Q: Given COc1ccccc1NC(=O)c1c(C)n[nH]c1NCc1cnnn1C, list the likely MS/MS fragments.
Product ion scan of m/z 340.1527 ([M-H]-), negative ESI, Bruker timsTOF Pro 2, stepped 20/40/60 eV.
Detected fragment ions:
106.0408 (3, C5H4N3-), 107.0378 (16, C4H3N4-), 108.0571 (17, C5H6N3-), 134.0249 (4, C7H4NO2-), 134.0364 (2, C6H4N3O-), 149.0473 (6, C6H5N4O-), 213.0784 (8, C11H9N4O-), 217.0851 (18, C9H9N6O-), 241.0732 (13, C12H9N4O2-), 244.0967 (14), 257.1046 (100, C13H13N4O2-), 340.1528 (75, C16H18N7O2-)
